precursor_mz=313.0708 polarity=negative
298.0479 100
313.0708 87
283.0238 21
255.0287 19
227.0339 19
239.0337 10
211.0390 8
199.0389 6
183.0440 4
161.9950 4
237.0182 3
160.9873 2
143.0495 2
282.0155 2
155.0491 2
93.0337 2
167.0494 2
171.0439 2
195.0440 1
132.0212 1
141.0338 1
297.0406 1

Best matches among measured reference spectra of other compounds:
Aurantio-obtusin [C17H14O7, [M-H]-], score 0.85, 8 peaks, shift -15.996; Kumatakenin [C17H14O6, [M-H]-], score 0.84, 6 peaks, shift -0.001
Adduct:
[M-H]-
Monoisotopic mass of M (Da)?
314.0790
Formula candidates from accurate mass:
C9H15F5O6 (-2.6 ppm), C17H14O6 (-3.1 ppm), C9H16ClFN4O5 (-4.0 ppm); 35 CHNOPSFCl formulas within 5 ppm
State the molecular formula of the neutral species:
C17H14O6
Composition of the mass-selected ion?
C17H13O6-
Determine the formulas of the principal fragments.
298.0479 C16H10O6-; 283.0238 C15H7O6-; 255.0287 C14H7O5-; 239.0337 C14H7O4-; 161.9950 C8H2O4-
Class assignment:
Isoflavonoids
Predicted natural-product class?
Shikimates and Phenylpropanoids > Isoflavonoids
What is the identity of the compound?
Irisolidone
Predicted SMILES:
COc1ccc(-c2coc3cc(O)c(OC)c(O)c3c2=O)cc1
Which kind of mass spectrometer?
Orbitrap ID-X
Energy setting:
stepped or merged NCE 20/30/60
